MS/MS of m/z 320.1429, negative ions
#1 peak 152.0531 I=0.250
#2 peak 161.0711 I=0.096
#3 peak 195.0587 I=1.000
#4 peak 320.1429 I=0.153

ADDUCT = [M-H]-
NEUTRAL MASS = 321.1511
FORMULA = C16H23N3O2S
PRECURSOR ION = C16H22N3O2S-
GROUPS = amide, urea, thiophene
NAME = 2-{[(cyclohexylamino)carbonyl]amino}-4,5,6,7-tetrahydro-1-benzothiophene-3-carboxamide
SMILES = NC(=O)c1c(NC(=O)NC2CCCCC2)sc2c1CCCC2
INSTRUMENT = Orbitrap ID-X
COLLISION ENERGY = NCE 20
